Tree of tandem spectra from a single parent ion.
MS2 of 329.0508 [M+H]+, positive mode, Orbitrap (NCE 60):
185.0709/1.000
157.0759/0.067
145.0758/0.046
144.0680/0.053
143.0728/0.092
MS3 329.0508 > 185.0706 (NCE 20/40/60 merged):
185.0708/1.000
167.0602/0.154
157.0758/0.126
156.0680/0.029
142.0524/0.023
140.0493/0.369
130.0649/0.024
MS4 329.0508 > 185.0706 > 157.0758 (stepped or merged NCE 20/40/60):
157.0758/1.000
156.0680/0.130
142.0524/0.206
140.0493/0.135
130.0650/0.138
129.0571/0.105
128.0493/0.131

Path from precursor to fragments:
C17H14ClN2OS+ -(C6H5ClS)-> C11H9N2O+ -(CO)-> C10H9N2+
Assigned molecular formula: C17H13ClN2OS
Propose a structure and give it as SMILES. O=C(CSc1ccc(Cl)cc1)Nc1cccc2ncccc12
